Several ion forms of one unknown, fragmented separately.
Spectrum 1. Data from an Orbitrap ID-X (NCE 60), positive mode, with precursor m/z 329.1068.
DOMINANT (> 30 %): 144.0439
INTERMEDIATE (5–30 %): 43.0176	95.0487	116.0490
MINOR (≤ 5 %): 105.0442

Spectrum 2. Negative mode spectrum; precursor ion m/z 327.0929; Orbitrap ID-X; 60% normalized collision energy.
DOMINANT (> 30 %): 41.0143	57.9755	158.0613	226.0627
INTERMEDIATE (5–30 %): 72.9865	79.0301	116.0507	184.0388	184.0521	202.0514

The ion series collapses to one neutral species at 328.0995 from 329.1068 as [M+H]+; 328.1002 from 327.0929 as [M-H]-.
FORMULA	C16H16N4O2S
FRAGMENTS	from the [M+H]+ precursor, 144.0439 C9H6NO+, 116.0490 C8H6N+
SMILES	Cc1onc(-c2ccccc2)c1C(=O)Nc1nnc(C(C)C)s1
